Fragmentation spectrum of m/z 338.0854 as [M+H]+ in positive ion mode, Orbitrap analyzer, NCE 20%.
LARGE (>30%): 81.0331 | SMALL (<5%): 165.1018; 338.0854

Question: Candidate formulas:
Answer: C16H16FNO4S (-0.8 ppm), C10H17FN5O3PS (+2.2 ppm), C16H14ClF2N3O (-3.6 ppm); 44 CHNOPSFCl formulas within 5 ppm
Question: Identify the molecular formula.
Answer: C16H16FNO4S
Question: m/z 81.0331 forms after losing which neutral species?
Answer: C11H12FNO3S
Question: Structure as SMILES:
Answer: O=C(c1cccc(F)c1)N1CCC(S(=O)(=O)Cc2ccco2)C1
